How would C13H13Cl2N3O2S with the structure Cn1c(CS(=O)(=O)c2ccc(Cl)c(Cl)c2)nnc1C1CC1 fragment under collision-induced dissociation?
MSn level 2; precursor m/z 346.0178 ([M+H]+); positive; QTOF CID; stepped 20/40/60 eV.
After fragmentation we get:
- minor [up to 5%]: 95.061 / 96.056 / 97.064 / 110.071 / 111.080
- moderate [5 to 30%]: 81.045 / 96.069 / 152.083
- major [over 30%]: 122.072 / 136.088 / 137.095 / 346.018
CCS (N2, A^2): 178.6
